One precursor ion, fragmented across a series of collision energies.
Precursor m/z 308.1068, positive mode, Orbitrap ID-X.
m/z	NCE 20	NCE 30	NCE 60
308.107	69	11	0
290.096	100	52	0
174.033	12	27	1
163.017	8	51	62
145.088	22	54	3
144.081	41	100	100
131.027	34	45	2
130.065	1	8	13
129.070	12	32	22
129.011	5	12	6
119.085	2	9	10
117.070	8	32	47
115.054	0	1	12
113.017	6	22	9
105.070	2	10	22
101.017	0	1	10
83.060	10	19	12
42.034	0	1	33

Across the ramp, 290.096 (C14H16N3O2S+) is the base peak at the low end and 144.081 (C10H10N+) at the high end.
{"adduct": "[M+H]+", "formula": "C14H17N3O3S", "smiles": "Cn1cnc(S(=O)(=O)NCC2Cc3ccccc3CO2)c1"}
